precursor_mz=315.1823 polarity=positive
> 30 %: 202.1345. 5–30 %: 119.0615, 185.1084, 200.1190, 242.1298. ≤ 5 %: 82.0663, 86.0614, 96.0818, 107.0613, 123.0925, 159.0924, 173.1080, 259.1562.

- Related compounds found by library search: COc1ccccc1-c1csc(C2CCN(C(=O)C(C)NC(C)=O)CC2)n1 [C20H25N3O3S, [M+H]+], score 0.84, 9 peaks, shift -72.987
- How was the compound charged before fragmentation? [M+H]+
- What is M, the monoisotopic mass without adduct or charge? 314.1743
- Which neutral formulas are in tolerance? C17H22N4O2 (+2.4 ppm), C15H27N2O3P (-2.9 ppm), C11H24F2N4O4 (-4.9 ppm), C13H28ClFN2O3 (-7.1 ppm); 28 CHNOPSFCl formulas within 10 ppm
- Anyone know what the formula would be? C17H22N4O2
- Seeing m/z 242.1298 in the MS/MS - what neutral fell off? C3H7NO
- Substructure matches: amide, benzene ring, piperidine, imidazole
- Inferred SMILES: c12ccccc1nc(C1CCN(C(=O)CNC(=O)CC)CC1)[nH]2
- Instrument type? Bruker timsTOF Pro 2
- Energy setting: 40 eV
- CCS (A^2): 172.3
